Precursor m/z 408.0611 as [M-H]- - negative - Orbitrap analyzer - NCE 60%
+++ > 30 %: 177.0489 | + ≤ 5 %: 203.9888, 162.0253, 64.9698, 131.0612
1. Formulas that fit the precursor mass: C16H13F6N3OS (+0.1 ppm), C18H20ClN3O2S2 (-0.4 ppm), C11H17ClFN9OS2 (+3.4 ppm), C12H16ClF4N3O6 (+4.9 ppm); 114 CHNOPSFCl formulas within 5 ppm
2. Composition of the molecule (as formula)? C18H20ClN3O2S2
3. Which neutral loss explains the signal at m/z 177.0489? C9H10ClNO2S
4. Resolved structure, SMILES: Cc1nn(CCNS(=O)(=O)c2cccc(Cl)c2C)c(C)c1-c1ccsc1
